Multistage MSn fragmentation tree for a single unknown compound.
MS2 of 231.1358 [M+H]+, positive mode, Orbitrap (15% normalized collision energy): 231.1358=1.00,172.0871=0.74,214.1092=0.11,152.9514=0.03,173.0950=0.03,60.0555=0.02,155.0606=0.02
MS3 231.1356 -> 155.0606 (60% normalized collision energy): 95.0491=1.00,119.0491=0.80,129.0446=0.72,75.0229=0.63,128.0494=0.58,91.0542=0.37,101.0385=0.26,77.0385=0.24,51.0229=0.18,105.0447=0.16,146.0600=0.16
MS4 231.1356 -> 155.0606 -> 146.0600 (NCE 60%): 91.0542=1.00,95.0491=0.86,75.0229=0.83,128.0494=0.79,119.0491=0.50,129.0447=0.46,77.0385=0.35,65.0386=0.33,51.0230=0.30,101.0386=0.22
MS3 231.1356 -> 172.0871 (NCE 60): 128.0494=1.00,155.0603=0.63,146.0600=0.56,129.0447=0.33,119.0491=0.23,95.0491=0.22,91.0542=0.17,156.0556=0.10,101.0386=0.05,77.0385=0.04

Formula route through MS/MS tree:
C11H15N6+ -(CH8N4)-> C10H7N2+
C11H15N6+ -(CH5N3)-> C10H10N3+
So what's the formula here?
C11H14N6
Chemical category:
Benzenoids > Indanes
Substance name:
Sardomozide
Deduced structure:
N=C(N)c1cccc2c1CCC2=NN=C(N)N
